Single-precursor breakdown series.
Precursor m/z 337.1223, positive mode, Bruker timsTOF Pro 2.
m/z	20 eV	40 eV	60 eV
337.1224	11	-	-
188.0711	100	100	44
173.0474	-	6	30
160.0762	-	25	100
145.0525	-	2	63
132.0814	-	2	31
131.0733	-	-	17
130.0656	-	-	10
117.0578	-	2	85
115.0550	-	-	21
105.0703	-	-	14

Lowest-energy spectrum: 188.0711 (C11H10NO2+) on top. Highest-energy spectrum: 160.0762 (C10H10NO+) on top.
Question: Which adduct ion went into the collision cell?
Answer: [M+H]+
Question: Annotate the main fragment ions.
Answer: 188.0711 C11H10NO2+; 173.0474 C10H7NO2+; 160.0762 C10H10NO+; 145.0525 C9H7NO+; 132.0814 C9H10N+; 131.0733 C9H9N+; 117.0578 C8H7N+; 115.0550 C9H7+
Question: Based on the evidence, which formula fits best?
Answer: C16H20N2O4S
Question: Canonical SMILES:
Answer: CC1(C)C(=O)Nc2ccc(C(=O)N3CCC(S(C)(=O)=O)C3)cc21
Question: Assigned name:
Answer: 5-(3-methanesulfonylpyrrolidine-1-carbonyl)-3,3-dimethyl-2,3-dihydro-1H-indol-2-one
